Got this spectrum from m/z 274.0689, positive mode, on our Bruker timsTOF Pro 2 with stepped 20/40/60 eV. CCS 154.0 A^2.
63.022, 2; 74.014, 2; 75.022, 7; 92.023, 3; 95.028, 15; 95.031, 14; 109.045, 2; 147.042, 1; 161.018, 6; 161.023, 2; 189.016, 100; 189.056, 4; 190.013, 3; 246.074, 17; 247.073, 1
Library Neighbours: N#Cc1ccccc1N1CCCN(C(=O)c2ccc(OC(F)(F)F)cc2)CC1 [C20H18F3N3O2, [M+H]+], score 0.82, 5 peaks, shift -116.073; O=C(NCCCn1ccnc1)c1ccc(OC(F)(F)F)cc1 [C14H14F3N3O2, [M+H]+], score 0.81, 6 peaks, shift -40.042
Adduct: [M+H-H2O]+
Formula: C12H12F3NO4
Fragments: 246.074 C11H11F3NO2+, 189.056 C11H9O3+, 189.016 C8H4F3O2+, 75.022 C6H3+
Groups: carboxylic acid; amide; benzene ring; trifluoromethyl
Name: 2-{N-methyl-1-[3-(trifluoromethoxy)phenyl]formamido}propanoic acid
Smiles: CC(C(=O)O)N(C)C(=O)c1cccc(OC(F)(F)F)c1
